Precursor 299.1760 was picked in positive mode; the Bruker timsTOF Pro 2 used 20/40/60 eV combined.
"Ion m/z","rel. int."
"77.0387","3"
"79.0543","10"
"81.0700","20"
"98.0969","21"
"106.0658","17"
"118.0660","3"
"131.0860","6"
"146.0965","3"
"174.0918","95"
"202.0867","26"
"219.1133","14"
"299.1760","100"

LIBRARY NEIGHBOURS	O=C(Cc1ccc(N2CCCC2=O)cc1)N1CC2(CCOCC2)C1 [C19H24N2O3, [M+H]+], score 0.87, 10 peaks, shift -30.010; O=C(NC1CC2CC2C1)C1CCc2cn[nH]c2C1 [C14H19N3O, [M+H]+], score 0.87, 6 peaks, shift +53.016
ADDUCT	[M+H-H2O]+
NEUTRAL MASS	316.1787
CANDIDATE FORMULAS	C11H24N8OS (-0.3 ppm), C18H24N2O3 (+1.9 ppm), C16H29O4P (-3.3 ppm), C13H25ClN6O (+4.6 ppm); 24 CHNOPSFCl formulas within 10 ppm
FORMULA	C18H24N2O3
FRAGMENTS	202.0867 C12H12NO2+, 174.0918 C11H12NO+, 106.0658 C7H8N+, 98.0969 C6H12N+, 81.0700 C6H9+
GROUPS	amide; lactam; alcohol; benzene ring
SMILES	O=C(Cc1ccc(N2CCCC2=O)cc1)NC1CCC(O)CC1
